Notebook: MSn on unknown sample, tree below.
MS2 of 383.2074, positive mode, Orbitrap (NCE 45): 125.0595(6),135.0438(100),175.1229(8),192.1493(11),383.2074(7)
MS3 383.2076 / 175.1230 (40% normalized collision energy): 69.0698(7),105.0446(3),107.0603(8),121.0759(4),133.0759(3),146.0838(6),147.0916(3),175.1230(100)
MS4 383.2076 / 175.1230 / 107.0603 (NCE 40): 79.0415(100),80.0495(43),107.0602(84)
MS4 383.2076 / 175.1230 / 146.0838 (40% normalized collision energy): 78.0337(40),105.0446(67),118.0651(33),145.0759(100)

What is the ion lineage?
C21H27N4O3+, minus C10H12N2O3 gives C11H15N2+, minus C5H8 gives C6H7N2+
C21H27N4O3+, minus C10H12N2O3 gives C11H15N2+, minus C2H5 gives C9H10N2+
{"adduct": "[M+H]+", "formula": "C21H26N4O3", "smiles": "O=C(CNC(=O)c1cccc(OC)c1)NCC1CCN(c2ccncc2)CC1"}
